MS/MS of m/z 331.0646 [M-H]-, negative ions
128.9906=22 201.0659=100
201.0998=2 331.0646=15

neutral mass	332.0728
formula	C17H14ClFN2O2
smiles	c1(C(=O)Nc2ccc3c(c2)CC(=O)N3CC)c(F)cccc1Cl
instrument	Orbitrap ID-X
collision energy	15% (normalized)
